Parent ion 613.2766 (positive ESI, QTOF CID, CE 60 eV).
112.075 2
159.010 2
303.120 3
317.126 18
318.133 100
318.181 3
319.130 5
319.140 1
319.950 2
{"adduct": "[2M+Na]+", "formula": "C16H17N5O", "fragments": "318.133 C16H17N5NaO+", "rdbe": "11", "smiles": "Cc1nnc(-c2cccc(C#N)c2)n1CC(=O)N1CCCC1"}
